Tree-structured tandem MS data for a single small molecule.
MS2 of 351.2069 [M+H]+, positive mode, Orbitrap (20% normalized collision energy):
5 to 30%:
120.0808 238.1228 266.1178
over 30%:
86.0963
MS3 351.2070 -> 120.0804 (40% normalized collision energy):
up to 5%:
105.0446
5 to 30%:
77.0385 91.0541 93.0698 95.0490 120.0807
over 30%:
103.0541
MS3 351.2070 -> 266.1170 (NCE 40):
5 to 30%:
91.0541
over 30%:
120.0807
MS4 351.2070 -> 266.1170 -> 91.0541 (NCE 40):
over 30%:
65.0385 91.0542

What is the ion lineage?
C22H27N2O2+ -(C14H17NO2)-> C8H10N+
C22H27N2O2+ -(C5H11N)-> C17H16NO2+ -(C10H9NO2)-> C7H7+
Formula: C22H26N2O2. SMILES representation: O=C(Cc1ccccc1)NC(Cc1ccccc1)C(=O)N1CCCCC1.
